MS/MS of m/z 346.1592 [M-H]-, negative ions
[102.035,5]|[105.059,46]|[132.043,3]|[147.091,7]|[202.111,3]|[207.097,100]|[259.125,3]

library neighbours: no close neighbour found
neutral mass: 347.1667
candidate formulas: C18H25N3O2S (-0.8 ppm), C15H29ClF3NS (+1.0 ppm), C15H23F6NO (-5.5 ppm), C23H22FNO (-6.0 ppm), C13H22F5N3O2 (+9.4 ppm); 49 CHNOPSFCl formulas within 10 ppm
formula: C18H25N3O2S
fragments: 147.091 C9H11N2-, 132.043 C8H6NO-, 105.059 C7H7N-, 102.035 C7H4N-
rdbe: 8
smiles: CC(=O)N1CCCC1C(=O)Nc1cccc(CN2CCSCC2)c1
instrument: Bruker timsTOF Pro 2
collision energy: 60 eV
ccs: 193.8
